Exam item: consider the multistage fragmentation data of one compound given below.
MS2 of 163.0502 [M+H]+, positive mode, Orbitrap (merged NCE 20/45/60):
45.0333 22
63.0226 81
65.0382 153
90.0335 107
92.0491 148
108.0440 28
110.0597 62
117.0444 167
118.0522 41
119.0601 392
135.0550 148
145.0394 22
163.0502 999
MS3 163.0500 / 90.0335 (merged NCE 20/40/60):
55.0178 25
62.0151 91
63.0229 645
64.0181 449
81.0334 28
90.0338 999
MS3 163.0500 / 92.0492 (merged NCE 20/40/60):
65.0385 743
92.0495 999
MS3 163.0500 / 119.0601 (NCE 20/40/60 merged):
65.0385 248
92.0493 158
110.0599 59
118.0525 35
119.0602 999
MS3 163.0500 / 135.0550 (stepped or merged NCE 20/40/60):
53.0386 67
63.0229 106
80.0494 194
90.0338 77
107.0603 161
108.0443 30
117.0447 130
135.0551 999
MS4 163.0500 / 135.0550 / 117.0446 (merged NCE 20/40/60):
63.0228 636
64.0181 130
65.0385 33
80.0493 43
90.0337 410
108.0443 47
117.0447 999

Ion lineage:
C8H7N2O2+, minus CO2 gives C7H7N2+
C8H7N2O2+, minus CO gives C7H7N2O+, minus H2O gives C7H5N2+
Q: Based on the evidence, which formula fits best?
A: C8H6N2O2
Q: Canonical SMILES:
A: O=C(O)c1cnc2[nH]ccc2c1
